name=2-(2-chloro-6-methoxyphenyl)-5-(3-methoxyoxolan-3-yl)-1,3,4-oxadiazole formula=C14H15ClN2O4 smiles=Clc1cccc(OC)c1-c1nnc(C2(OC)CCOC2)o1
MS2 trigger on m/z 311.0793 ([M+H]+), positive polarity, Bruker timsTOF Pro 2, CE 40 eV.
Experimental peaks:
101.060 999
169.006 665
71.049 665
167.014 216
211.027 197
69.033 138
73.028 133
138.011 95
166.006 52
141.012 40
209.011 25
